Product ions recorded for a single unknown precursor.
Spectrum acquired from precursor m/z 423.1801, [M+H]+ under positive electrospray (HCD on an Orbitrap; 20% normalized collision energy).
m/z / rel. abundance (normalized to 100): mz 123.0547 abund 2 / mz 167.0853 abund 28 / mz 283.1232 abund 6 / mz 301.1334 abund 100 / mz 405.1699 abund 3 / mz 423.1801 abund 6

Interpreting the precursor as [M+H]+ gives M = 423.1801 - 1.0073, i.e. 422.1728 Da.
Q: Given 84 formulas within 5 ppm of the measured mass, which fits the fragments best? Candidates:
C19H19FN10O +0.2 ppm, 100%
C18H26N6O4S -1.9 ppm, 100%
C19H27N4O5P +2.2 ppm, 100%
C26H22N4O2 -3.4 ppm, 100%
Tie-break: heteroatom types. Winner C26H22N4O2 (-3.4 ppm, RDBE 18); runner-up C19H19FN10O needs more element kinds.
Consistent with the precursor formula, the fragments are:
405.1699 C26H21N4O+, loss of water (H2O)
301.1334 C20H17N2O+, loss of C6H6N2O
283.1232 C20H15N2+, loss of C6H8N2O2
The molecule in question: N,N'-((1S,2S)-1,2-Diphenylethane-1,2-diyl)dipicolinamide (C26H22N4O2), SMILES O=C(NC(c1ccccc1)C(NC(=O)c1ccccn1)c1ccccc1)c1ccccn1.
